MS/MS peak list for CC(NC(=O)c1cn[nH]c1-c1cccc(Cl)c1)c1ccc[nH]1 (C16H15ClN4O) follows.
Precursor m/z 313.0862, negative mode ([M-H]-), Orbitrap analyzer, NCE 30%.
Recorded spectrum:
mz,intensity
41.998,12
177.022,20
220.028,100
